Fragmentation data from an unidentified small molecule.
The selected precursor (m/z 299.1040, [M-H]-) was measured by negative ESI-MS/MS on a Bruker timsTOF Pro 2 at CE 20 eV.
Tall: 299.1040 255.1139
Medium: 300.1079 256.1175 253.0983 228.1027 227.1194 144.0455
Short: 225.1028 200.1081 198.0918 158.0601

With [M-H]- as the ion type, we get M = 299.1040 + 1.0073 = 300.1113.
43 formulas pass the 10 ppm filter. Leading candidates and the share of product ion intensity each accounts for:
C8H18ClFN6O3 -0.1 ppm, 74%
C16H16N2O4 +0.9 ppm, 80%
C8H20N4O6S +3.1 ppm, 62%
Fragment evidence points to C16H16N2O4; deviation +0.9 ppm, 10 rings plus double bonds.
Breaking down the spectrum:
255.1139 C15H15N2O2-, loss of carbon dioxide (CO2)
253.0983 C15H13N2O2-, loss of formic acid (or H2O + CO) (CH2O2)
228.1027 C14H14NO2-, loss of C2HNO2
227.1194 C14H15N2O-, loss of C2O3
144.0455 C9H6NO-, loss of C7H9NO3
Matched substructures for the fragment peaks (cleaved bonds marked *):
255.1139 *C1CCCCN1C(=O)c1cccc(-c2cnco2)c1
253.0983 *C1CCCCN1C(=O)c1cccc(-c2cnco2)c1
144.0455 *c1cccc(-c2cnco2)c1
Verdict: n1coc(-c2cccc(C(=O)N3CCCCC3C(=O)O)c2)c1 (formula C16H16N2O4).
